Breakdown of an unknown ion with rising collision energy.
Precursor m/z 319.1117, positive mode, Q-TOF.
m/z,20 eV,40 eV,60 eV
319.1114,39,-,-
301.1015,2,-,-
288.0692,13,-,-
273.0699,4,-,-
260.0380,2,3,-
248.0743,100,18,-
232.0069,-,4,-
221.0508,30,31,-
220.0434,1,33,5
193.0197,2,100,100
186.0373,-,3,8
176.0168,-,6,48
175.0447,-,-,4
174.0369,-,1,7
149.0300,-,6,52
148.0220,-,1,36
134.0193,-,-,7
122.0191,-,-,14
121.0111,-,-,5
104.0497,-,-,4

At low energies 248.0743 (C13H14NO2S+) dominates the spectrum; 193.0197 (C9H7NO2S+) does so at high energies.
Question: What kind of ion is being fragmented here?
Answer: [M+H]+
Question: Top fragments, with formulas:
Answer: 288.0692 C15H14NO3S+; 248.0743 C13H14NO2S+; 221.0508 C11H11NO2S+; 220.0434 C11H10NO2S+; 193.0197 C9H7NO2S+; 176.0168 C9H6NOS+; 149.0300 C8H7NS+; 148.0220 C8H6NS+
Question: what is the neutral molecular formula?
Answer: C16H18N2O3S
Question: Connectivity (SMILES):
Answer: CCOC(=O)c1cc2cc(NC3CCN(C)C3=O)ccc2s1
Question: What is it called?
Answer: ethyl 5-[(1-methyl-2-oxopyrrolidin-3-yl)amino]-1-benzothiophene-2-carboxylate
